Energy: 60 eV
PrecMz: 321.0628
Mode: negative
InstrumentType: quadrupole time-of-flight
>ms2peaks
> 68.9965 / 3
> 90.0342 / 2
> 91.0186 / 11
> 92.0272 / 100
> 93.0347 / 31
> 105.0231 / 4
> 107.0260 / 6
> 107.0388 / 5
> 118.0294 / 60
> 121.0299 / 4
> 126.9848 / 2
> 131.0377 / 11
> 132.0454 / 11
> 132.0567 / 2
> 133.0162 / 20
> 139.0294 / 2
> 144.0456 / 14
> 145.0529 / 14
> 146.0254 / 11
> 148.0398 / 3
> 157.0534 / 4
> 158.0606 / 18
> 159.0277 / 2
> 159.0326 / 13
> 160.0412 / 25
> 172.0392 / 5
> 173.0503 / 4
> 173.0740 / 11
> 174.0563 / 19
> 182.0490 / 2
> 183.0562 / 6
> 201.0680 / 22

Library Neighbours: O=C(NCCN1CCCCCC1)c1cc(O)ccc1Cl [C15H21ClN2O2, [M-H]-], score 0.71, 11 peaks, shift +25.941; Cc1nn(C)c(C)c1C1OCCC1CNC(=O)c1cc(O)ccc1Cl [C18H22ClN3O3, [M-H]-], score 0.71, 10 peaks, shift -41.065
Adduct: [M-H]-
Formula: C13H14ClF3N2O2
Fragments: 201.0680 C11H9N2O2-, 174.0563 C10H8NO2-, 160.0412 C9H6NO2-, 158.0606 C10H8NO-, 146.0254 C8H4NO2-, 144.0456 C9H6NO-, 118.0294 C7H4NO-, 93.0347 C6H5O-
Rdbe: 6
Groups: amide, phenol, tertiary amine, benzene ring, pyrrolidine, trifluoromethyl, aryl chloride
Smiles: O=C(NC1CCN(CC(F)(F)F)C1)c1cc(O)ccc1Cl
Name: 2-chloro-5-hydroxy-N-[1-(2,2,2-trifluoroethyl)pyrrolidin-3-yl]benzamide
